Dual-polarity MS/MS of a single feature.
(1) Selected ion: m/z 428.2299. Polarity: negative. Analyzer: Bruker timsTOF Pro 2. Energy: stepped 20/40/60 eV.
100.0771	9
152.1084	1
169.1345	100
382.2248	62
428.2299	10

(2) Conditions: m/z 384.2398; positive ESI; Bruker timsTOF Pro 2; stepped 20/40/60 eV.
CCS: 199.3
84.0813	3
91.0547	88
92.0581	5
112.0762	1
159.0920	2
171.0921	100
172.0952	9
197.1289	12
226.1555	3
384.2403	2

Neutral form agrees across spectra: 383.2317 from 428.2299 as [M+HCOO]-, 383.2325 from 384.2398 as [M+H]+.
Formula	C21H29N5O2
Fragments	from the [M+HCOO]- precursor, 382.2248 C21H28N5O2-, 169.1345 C9H17N2O-, 100.0771 C5H10NO-
Smiles	CC(C)NC(=O)C1CCCN(C(=O)NCc2cnn(Cc3ccccc3)c2)C1
Name	(3R)-N1-[(1-benzyl-1H-pyrazol-4-yl)methyl]-N3-(propan-2-yl)piperidine-1,3-dicarboxamide
